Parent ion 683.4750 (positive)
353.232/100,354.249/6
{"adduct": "[2M+Na]+", "formula": "C19H30N4O", "precursor_ion": "C38H60N8NaO2+", "rdbe": "7", "instrument": "Bruker timsTOF Pro 2", "collision_energy": "20 eV", "ccs": "263.4"}
